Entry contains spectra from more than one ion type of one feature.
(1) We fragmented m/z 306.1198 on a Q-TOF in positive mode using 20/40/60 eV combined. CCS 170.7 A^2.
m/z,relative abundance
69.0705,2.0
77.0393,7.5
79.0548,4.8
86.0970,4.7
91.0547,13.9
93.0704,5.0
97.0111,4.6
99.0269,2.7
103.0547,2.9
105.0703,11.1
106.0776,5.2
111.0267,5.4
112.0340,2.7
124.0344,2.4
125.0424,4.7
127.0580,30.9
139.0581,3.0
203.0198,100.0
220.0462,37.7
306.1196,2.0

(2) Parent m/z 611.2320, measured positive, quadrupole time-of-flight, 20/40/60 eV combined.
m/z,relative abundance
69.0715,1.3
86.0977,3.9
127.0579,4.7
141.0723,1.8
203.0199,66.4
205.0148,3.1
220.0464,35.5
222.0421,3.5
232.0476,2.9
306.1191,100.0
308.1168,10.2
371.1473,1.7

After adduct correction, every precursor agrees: 305.1125 from 306.1198 as [M+H]+; 305.1124 from 611.2320 as [2M+H]+.
Question: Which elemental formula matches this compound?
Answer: C13H23NO3S2
Question: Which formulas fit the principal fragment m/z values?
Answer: from the [M+H]+ precursor, 220.0462 C8H14NO2S2+; 203.0198 C8H11O2S2+; 127.0580 C7H11S+; 125.0424 C7H9S+; 86.0970 C5H12N+
Question: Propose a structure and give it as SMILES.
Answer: C(C)(C)(C)c1ccc(S(=O)(=O)NC(CO)C(C)C)s1
